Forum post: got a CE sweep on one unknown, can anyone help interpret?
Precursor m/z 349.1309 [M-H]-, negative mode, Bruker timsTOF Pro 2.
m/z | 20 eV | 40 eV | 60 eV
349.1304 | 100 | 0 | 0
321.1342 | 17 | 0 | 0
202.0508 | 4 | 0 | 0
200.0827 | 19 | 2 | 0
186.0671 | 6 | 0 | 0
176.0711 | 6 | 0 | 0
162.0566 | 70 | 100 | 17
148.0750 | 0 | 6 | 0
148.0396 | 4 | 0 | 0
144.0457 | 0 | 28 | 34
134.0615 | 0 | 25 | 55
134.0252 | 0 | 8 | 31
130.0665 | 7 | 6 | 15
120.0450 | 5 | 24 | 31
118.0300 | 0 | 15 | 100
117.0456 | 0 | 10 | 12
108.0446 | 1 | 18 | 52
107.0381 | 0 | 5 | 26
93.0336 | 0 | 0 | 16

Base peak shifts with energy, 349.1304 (C19H17N4O3-) first, then 118.0300 (C7H4NO-) at the top of the ramp.
Fragments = 321.1342 C18H17N4O2-, 162.0566 C9H8NO2-, 144.0457 C9H6NO-, 134.0615 C8H8NO-, 134.0252 C7H4NO2-, 130.0665 C9H8N-, 120.0450 C7H6NO-, 118.0300 C7H4NO-
Formula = C19H18N4O3
Smiles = CC1Oc2ccccc2N(CC(=O)NCc2ccn3ccnc3c2)C1=O
